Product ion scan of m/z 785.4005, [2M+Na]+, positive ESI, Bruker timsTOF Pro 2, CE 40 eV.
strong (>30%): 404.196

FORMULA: C22H27N3O3
RDBE: 11
